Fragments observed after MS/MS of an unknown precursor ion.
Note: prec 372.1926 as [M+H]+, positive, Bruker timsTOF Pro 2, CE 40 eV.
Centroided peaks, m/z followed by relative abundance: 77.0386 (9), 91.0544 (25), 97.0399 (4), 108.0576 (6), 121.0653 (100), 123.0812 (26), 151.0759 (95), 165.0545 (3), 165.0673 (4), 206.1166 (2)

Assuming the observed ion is [M+H]+, M is 372.1926 - 1.0073 = 371.1853 Da.
Candidates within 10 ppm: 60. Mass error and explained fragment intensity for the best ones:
C13H25N9O2S +0.4 ppm, 100%
C17H26FN3O5 -0.9 ppm, 100%
C20H25N3O4 +2.2 ppm, 100%
C18H30NO5P -2.3 ppm, 100%
C15H26ClN7O2 +4.5 ppm, 100%
Result: C20H25N3O4 (+2.2 ppm, RDBE 10). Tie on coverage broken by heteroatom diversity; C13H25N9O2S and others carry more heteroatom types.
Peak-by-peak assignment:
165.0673 C8H9N2O2+, loss of C12H17NO2
151.0759 C9H11O2+, loss of C11H15N3O2
123.0812 C8H11O+, loss of C12H15N3O3
121.0653 C8H9O+, loss of C12H17N3O3
97.0399 C4H5N2O+, loss of C16H21NO3
91.0544 C7H7+, loss of C13H19N3O4; benzyl/tropylium
77.0386 C6H5+, loss of C14H21N3O4; phenyl
Interpreted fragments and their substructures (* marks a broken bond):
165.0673 *C(=O)c1ccc(=O)n(CCC)n1
151.0759 *Cc1cc(OC)ccc1OC
97.0399 *c1ccc(=O)n(*)n1
Compound: CCCn1nc(C(=O)N(Cc2cc(OC)ccc2OC)C2CC2)ccc1=O; Formula: C20H25N3O4
